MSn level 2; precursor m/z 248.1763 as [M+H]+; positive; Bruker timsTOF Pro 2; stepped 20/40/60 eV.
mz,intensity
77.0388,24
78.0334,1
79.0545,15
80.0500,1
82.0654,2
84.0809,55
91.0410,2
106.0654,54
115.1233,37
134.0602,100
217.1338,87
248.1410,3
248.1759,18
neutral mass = 247.1685
precursor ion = C14H22N3O+
fragments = 217.1338 C13H17N2O+, 134.0602 C8H8NO+, 84.0809 C5H10N+
neutral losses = CH5N (methylamine) to 217.1338
formula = C14H21N3O
rdbe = 6
groups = amide, secondary amine, pyridine, pyrrolidine
smiles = CNCC1CCCN1C(=O)Cc1ccc(C)nc1
